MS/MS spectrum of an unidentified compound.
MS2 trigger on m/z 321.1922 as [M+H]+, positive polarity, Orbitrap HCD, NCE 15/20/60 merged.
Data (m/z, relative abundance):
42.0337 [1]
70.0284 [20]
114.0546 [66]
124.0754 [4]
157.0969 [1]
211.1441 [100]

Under [M+H]+, neutral M equals 321.1922 - 1.0073 = 320.1849 Da.
5 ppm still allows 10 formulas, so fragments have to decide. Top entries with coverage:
C16H24N4O3 +0.3 ppm, 100%
C13H25FN4O4 -3.3 ppm, 100%
C10H25N8O2P +3.5 ppm, 100%
Candidate C16H24N4O3 preferred (+0.3 ppm, RDBE 7); candidates such as C13H25FN4O4 achieve the same coverage only with more heteroatom kinds.
Going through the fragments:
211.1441 C11H19N2O2+, loss of C5H6N2O
124.0754 C7H10NO+, loss of C9H15N3O2
114.0546 C5H8NO2+, loss of C11H17N3O
70.0284 C3H4NO+, loss of C13H21N3O2
Bond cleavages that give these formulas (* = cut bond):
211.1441 *CC1CCCN(C(=O)N2CCOCC2)C1
124.0754 *CC1CCCN(C(*)=O)C1
114.0546 *C(=O)N1CCOCC1
Solution: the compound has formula C16H24N4O3 and SMILES C1COCCN1C(=O)N1CCCC(COc2ncc(C)cn2)C1.
